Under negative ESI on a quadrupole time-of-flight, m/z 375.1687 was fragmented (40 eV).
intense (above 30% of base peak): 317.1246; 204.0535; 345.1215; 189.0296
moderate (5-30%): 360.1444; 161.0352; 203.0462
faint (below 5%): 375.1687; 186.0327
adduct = [M-H]-
candidate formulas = C24H22F2N2 (+2.3 ppm), C18H24N4O5 (+3.5 ppm), C13H30FN2O7P (-4.0 ppm), C18H25ClN6O (-4.9 ppm); 80 CHNOPSFCl formulas within 10 ppm
formula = C18H24N4O5
fragments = 345.1215 C16H17N4O5-; 317.1246 C15H17N4O4-; 204.0535 C10H8N2O3-
rdbe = 9
groups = methoxy, tertiary amine, carbamate, benzene ring, piperazine, pyrimidine
smiles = CCOC(=O)N1CCN(Cc2nc3cc(OC)c(OC)cc3c(=O)[nH]2)CC1
